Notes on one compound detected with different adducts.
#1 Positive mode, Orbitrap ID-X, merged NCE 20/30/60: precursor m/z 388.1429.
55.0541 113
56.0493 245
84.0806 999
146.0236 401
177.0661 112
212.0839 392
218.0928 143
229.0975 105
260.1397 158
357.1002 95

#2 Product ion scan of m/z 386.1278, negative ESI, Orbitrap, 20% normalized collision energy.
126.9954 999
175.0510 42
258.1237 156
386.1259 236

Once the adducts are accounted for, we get 387.1356 from 388.1429 as [M+H]+, 387.1351 from 386.1278 as [M-H]-.
- Give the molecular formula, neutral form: C20H22ClN3O3
- Major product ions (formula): from the [M-H]- precursor, 258.1237 C14H16N3O2-; 175.0510 C9H7N2O2-; 126.9954 C6H4ClO-
- What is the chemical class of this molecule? Benzene and substituted derivatives / N-phenylureas
- Translate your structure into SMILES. CNC(=O)c1cccc(NC(=O)N2CCC(Oc3ccccc3Cl)CC2)c1
